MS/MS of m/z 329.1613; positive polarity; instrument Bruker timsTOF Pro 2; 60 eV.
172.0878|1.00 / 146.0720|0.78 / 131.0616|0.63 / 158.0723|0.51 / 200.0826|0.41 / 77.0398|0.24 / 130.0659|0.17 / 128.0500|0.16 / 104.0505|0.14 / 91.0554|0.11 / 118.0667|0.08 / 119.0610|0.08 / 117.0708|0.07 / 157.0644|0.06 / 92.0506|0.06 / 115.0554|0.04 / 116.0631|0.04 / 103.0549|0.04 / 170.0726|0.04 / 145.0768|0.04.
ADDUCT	[M+H]+
FORMULA	C17H20N4O3
DIAGNOSTIC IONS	77.0398 = phenyl
GROUPS	carboxylic acid, amide, benzene ring, piperidine
NAME	1-[3-(4-phenyl-4H-1,2,4-triazol-3-yl)propanoyl]piperidine-3-carboxylic acid
SMILES	O=C(O)C1CCCN(C(=O)CCc2nncn2-c2ccccc2)C1
